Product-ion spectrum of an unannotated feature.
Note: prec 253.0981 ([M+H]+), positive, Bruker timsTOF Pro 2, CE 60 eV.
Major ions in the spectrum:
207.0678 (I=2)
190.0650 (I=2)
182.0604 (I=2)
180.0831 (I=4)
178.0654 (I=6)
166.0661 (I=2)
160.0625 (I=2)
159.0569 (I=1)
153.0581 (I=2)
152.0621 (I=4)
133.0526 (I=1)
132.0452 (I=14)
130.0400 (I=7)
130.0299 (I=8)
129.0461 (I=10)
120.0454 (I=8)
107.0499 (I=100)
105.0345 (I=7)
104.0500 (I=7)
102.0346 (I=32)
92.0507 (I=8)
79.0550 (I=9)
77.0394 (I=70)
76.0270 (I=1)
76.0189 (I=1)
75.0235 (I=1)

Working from [M+H]+: M = 253.0981 - 1.0073 = 252.0908 Da.
My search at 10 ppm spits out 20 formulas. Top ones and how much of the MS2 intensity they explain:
C6H14FN6O2P +3.3 ppm, 98%
C15H12N2O2 +3.8 ppm, 98%
C8H9FN8O +9.9 ppm, 99%
Rather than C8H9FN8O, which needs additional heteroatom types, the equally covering C15H12N2O2 is selected (+3.8 ppm, RDBE 11).
Which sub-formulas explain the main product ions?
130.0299 C8H4NO+, loss of C7H9NO
129.0461 C8H5N2+, loss of C7H8O2
107.0499 C7H7O+, loss of C8H6N2O; hydroxybenzyl
105.0345 C7H5O+, loss of C8H8N2O
79.0550 C6H7+, loss of C9H6N2O2
77.0394 C6H5+, loss of C9H8N2O2; phenyl
Cleavage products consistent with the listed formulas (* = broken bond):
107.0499 *Cc1ccc(O)cc1
105.0345 *Cc1ccc(O)cc1
79.0550 *c1ccc(*)cc1
77.0394 *c1ccc(*)cc1
What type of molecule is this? Organoheterocyclic compounds > Diazanaphthalenes
The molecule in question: 2-(4-hydroxybenzyl)quinazolin-4(3H)-one (C15H12N2O2), SMILES O=c1[nH]c(Cc2ccc(O)cc2)nc2ccccc12.
